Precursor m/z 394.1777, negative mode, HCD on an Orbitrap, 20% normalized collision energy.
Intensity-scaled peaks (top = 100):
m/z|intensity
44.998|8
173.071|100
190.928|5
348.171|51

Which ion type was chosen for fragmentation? [M+HCOO]-
Which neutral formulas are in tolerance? C12H25FN7O2P (+1.0 ppm), C16H26F3N3S (-1.3 ppm), C21H23N3O2 (+1.3 ppm), C13H27N5O4S (+3.2 ppm); 20 CHNOPSFCl formulas within 5 ppm
Proposed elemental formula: C21H23N3O2
In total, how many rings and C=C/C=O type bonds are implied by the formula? 12
Structure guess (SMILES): CCCCc1ccc(NC(=O)Cc2nn(C)c(=O)c3ccccc23)cc1
